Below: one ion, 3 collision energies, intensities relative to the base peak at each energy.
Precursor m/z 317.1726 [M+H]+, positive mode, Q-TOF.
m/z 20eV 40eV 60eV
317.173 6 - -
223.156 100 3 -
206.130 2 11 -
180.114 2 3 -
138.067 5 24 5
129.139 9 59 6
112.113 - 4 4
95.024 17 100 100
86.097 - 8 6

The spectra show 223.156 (C11H19N4O+) as the strongest signal at low energy, with 95.024 (C4H3N2O+) taking its place at high energy.
Fragments: 223.156 C11H19N4O+; 206.130 C11H16N3O+; 138.067 C6H8N3O+; 129.139 C7H17N2+; 95.024 C4H3N2O+
Formula: C15H20N6O2
Smiles: C(=O)(c1cn[nH]c1)N1CCN(C(=O)c2cn[nH]c2)CC1CCC
